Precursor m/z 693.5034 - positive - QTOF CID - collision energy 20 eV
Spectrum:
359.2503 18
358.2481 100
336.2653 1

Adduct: [2M+Na]+
Neutral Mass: 335.2573
Formula: C19H33N3O2
